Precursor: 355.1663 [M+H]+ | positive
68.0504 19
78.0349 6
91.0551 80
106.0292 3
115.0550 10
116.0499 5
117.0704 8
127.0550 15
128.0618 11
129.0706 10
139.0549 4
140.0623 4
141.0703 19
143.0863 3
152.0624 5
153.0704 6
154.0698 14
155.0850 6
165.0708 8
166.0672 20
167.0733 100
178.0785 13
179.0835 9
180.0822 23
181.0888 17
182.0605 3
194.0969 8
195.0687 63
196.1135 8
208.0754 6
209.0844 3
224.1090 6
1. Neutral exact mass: 354.1580
2. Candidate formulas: C18H27O5P (-1.7 ppm), C11H24FN6O4P (+2.7 ppm), C20H22N2O4 (+3.0 ppm), C20H22F4O (-4.7 ppm), C14H23N6O3P (+5.9 ppm); 65 CHNOPSFCl formulas within 10 ppm
3. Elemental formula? C20H22N2O4
4. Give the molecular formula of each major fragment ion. 141.0703 C11H9+; 91.0551 C7H7+; 68.0504 C4H6N+
5. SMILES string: O=C(c1ccc(C(=O)O)nc1)N1CCC(OCCCc2ccccc2)C1
6. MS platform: Bruker timsTOF Pro 2
7. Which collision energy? 60 eV
8. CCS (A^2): 180.0
